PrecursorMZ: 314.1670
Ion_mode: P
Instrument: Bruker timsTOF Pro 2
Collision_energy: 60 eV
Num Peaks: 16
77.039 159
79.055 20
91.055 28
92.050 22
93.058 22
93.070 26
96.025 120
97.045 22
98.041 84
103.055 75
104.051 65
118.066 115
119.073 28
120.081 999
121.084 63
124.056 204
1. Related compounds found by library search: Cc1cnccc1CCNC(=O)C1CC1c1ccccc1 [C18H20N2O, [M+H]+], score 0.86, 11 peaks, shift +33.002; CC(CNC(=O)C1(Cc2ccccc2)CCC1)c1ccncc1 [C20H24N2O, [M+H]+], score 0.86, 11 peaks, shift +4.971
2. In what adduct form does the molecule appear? [M+H]+
3. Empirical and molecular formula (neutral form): C18H20FN3O
4. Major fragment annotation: 124.056 C7H7FN+, 120.081 C8H10N+, 118.066 C8H8N+, 98.041 C5H5FN+, 96.025 C5H3FN+
5. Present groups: lactam, secondary amine, benzene ring, pyridine, aryl fluoride
6. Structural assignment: CC(NC1CC(C)N(c2ccccc2)C1=O)c1cncc(F)c1
